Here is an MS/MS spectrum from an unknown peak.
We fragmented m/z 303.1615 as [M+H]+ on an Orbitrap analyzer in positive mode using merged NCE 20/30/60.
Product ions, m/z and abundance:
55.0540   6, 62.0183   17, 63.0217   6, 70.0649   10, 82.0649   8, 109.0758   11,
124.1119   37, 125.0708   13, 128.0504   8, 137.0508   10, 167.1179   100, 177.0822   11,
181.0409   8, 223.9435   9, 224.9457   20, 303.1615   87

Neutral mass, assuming [M+H]+: 303.1615 - 1.0073 = 302.1542 Da.
Candidate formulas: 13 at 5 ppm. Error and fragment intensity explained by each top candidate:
C16H19FN4O -0.2 ppm, 78%
C8H23FN6O3S +1.9 ppm, 53%
C13H20F2N4O2 -4.0 ppm, 74%
C9H16F2N10 +4.9 ppm, 34%
C16H19FN4O explains the most fragment signal, so it is taken as the formula (-0.2 ppm, 9 rings plus double bonds).
Major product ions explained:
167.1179 C9H15N2O+, loss of C7H5FN2
137.0508 C7H6FN2+, loss of C9H14N2O
125.0708 C6H9N2O+, loss of C10H11FN2
124.1119 C8H14N+, loss of C8H6FN3O
109.0758 C6H9N2+, loss of C10H11FN2O
82.0649 C5H8N+, loss of C11H12FN3O
70.0649 C4H8N+, loss of C12H12FN3O; pyrrolinium (proline/pyrrolidine immonium)
Putative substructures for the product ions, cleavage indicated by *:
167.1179 *C(=O)NC1CN(C2CC2)CC1C
137.0508 *c1ncc2c(F)cccn12
125.0708 *C(=O)NC1CN(*)CC1C
124.1119 *C1CN(C2CC2)CC1C
Verdict: CC1CN(C2CC2)CC1NC(=O)c1ncc2c(F)cccn12 (formula C16H19FN4O).
